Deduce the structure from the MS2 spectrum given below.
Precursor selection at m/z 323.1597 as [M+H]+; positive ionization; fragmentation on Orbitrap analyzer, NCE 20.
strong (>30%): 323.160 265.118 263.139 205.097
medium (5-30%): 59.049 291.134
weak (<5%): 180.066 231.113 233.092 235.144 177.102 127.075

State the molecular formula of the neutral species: C16H22N2O5
2D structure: COCCOc1cc(C(=O)NC2(C(=O)OC)CCCC2)ccn1
